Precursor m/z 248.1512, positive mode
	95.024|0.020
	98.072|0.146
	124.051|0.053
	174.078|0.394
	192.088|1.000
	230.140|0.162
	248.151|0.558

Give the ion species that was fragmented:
[M+H]+
What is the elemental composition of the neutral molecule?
C12H17N5O
Any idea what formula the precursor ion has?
C12H18N5O+
What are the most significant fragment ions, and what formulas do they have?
230.140 C12H16N5+, 192.088 C8H10N5O+, 174.078 C8H8N5+, 124.051 C5H6N3O+, 98.072 C4H8N3+
Annotated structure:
CCC(C)n1nc(NC(=O)c2cn[nH]c2)cc1C
What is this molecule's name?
N-[1-(butan-2-yl)-5-methyl-1H-pyrazol-3-yl]-1H-pyrazole-4-carboxamide
Which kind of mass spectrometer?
Bruker timsTOF Pro 2
Which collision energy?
20 eV
Collision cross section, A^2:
159.5
